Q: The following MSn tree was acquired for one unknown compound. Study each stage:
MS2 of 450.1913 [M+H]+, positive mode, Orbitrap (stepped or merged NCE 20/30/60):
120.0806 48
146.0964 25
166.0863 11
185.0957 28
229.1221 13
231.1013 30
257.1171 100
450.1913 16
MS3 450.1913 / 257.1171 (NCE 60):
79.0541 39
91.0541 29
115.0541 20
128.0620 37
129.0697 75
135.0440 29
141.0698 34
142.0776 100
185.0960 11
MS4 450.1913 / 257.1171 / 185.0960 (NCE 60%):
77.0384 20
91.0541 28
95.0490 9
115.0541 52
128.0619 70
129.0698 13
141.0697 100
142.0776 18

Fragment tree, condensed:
C26H28NO6+, minus C10H11NO3 gives C16H17O3+, minus C3H4O2 gives C13H13O+
What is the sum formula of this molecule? C26H27NO6
Which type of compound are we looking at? Organic acids and derivatives > Carboxylic acids and derivatives > Amino acids, peptides, and analogues
Molecular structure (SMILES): Cc1c(OC(C)C(=O)NC(Cc2ccccc2)C(=O)O)ccc2c3c(c(=O)oc12)CCCC3
